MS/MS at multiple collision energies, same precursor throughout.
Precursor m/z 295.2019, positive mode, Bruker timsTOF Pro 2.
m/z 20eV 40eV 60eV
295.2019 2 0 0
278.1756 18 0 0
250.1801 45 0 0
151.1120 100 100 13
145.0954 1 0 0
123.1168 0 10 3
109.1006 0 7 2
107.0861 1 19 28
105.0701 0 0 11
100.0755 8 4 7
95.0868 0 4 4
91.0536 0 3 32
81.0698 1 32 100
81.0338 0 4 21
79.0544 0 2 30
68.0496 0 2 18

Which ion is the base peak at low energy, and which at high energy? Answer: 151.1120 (C10H15O+) and 81.0698 (C6H9+), respectively.
Adduct: [M+H]+
Fragments: 278.1756 C16H24NO3+; 250.1801 C15H24NO2+; 151.1120 C10H15O+; 107.0861 C8H11+; 105.0701 C8H9+; 91.0536 C7H7+; 81.0698 C6H9+; 81.0338 C5H5O+
Formula: C16H26N2O3
Smiles: COC1CC(C(N)=O)N(C(=O)C=C2CCC(C)(C)CC2)C1
